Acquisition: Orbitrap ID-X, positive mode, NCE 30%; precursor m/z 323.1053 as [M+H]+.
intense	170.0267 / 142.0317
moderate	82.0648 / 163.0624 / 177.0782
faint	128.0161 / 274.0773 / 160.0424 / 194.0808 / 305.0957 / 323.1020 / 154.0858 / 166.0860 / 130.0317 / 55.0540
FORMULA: C15H18N2O4S
SMILES: COc1ccc(NC(=O)CSc2nc(C)c(C)o2)cc1OC
